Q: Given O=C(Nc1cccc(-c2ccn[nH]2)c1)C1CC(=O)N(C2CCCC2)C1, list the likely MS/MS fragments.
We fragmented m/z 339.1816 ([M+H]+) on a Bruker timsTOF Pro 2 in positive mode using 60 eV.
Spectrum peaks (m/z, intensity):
strong (>30%): 160.0874 143.0607 133.0767 116.0499
medium (5-30%): 196.0876 214.0970 158.0720 98.0964 106.0652 172.0879 69.0697 84.0445 92.0495 159.0794
